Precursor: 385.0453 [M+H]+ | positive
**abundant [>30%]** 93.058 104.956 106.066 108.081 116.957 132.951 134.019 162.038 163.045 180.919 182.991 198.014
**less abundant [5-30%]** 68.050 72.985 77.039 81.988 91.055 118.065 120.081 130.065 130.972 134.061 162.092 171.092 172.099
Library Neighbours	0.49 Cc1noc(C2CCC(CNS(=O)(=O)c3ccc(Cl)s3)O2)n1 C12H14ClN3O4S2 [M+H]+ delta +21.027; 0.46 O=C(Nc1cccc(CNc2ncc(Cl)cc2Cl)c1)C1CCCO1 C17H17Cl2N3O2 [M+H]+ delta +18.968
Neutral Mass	384.0369
Formula	C16H17ClN2O3S2
Smiles	O=S(=O)(c1sccc1Cl)N1CCC(C(=O)N(C)c2ccccc2)C1
Instrument	Bruker timsTOF Pro 2
Collision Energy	60 eV
Ccs	182.4
